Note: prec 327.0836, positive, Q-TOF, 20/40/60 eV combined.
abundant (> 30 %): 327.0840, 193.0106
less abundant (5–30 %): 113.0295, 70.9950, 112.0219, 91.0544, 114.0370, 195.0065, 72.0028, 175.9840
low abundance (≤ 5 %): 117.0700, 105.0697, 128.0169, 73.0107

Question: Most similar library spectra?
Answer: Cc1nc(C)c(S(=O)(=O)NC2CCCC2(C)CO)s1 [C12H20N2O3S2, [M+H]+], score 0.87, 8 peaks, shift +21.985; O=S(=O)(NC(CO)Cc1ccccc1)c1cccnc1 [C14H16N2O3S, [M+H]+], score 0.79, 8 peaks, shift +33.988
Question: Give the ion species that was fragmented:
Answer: [M+H]+
Question: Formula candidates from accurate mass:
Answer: C14H18N2O3S2 (+1.3 ppm), C11H19FN2O4S2 (-2.2 ppm), C12H23O4PS2 (-3.7 ppm), C14H10F4N4O (-8.4 ppm), C13H17ClF2O5 (+9.4 ppm); 83 CHNOPSFCl formulas within 10 ppm
Question: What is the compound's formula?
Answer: C14H18N2O3S2
Question: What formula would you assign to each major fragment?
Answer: 175.9840 C5H6NO2S2+; 114.0370 C5H8NS+; 113.0295 C5H7NS+; 112.0219 C5H6NS+; 91.0544 C7H7+
Question: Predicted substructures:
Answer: alcohol, sulfonamide, benzene ring, thiazole
Question: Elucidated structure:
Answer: Cc1nc(C)c(S(=O)(=O)NC(CO)Cc2ccccc2)s1
